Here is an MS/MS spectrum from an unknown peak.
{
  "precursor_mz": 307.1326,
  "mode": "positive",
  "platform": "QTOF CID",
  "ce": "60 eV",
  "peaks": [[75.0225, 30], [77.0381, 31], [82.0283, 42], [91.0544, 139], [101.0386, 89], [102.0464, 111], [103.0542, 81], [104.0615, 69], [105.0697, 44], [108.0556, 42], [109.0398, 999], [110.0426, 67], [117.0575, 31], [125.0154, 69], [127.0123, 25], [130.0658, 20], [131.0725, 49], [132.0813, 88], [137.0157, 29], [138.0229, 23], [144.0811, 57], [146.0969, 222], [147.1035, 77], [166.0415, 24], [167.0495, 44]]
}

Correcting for [M+H]+, the parent compound comes out at 307.1326 - 1.0073 = 306.1253 Da.
Accurate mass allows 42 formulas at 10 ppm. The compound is C15H19ClN4O (+1.9 ppm, 8 rings plus double bonds).
Peak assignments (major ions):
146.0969 C10H12N+, loss of C5H8ClN3O
132.0813 C9H10N+, loss of C6H10ClN3O
109.0398 C5H5N2O+, loss of C10H15ClN2
103.0542 C8H7+, loss of C7H13ClN4O
102.0464 C8H6+, loss of C7H14ClN4O
101.0386 C8H5+, loss of C7H15ClN4O
91.0544 C7H7+, loss of C8H13ClN4O; benzyl/tropylium
Formula C15H19ClN4O - structure CN(C)CC(NC(=O)c1cnn(C)c1)c1ccc(Cl)cc1.
